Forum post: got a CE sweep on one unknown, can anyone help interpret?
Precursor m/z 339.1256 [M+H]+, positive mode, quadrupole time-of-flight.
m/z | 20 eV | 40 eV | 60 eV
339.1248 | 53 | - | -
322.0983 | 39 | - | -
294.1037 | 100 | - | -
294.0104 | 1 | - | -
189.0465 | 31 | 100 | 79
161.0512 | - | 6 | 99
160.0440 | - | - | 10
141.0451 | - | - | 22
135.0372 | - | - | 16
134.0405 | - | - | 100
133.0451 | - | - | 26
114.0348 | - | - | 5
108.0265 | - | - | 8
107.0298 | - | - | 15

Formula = C18H15FN4O2
Smiles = NC(=O)Cc1ccc(NC(=O)c2ccc(-n3cccn3)c(F)c2)cc1
Name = N-[4-(carbamoylmethyl)phenyl]-3-fluoro-4-(1H-pyrazol-1-yl)benzamide
